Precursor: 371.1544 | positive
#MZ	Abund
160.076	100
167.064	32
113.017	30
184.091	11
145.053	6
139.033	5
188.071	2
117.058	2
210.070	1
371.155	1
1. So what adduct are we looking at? [M+H]+
2. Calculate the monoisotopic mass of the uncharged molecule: 370.1463
3. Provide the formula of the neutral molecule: C19H22N4O2S
4. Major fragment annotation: 184.091 C8H14N3S+, 167.064 C8H11N2S+, 160.076 C10H10NO+, 139.033 C6H7N2S+, 113.017 C4H5N2S+
5. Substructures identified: amide; methoxy; benzene ring; indole; piperidine; thiazole
6. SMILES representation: COc1ccc2[nH]cc(CC(=O)NC3CCN(c4nccs4)CC3)c2c1
7. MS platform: Bruker timsTOF Pro 2
8. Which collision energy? 40 eV
9. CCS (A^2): 177.1
